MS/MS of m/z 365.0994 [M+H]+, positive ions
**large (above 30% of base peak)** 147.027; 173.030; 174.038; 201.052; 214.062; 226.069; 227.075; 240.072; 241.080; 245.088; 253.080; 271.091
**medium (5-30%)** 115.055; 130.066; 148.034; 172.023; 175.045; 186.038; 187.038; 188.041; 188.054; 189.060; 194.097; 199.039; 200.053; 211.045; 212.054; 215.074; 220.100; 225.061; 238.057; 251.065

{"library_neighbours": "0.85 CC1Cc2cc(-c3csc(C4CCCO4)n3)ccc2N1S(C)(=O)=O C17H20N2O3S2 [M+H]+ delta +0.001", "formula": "C17H20N2O3S2", "smiles": "CCS(=O)(=O)N1CCc2cc(-c3csc(C4CCCO4)n3)ccc21", "name": "1-(ethanesulfonyl)-5-[2-(oxolan-2-yl)-1,3-thiazol-4-yl]-2,3-dihydro-1H-indole", "instrument": "Bruker timsTOF Pro 2", "collision_energy": "60 eV", "ccs": "189.6"}
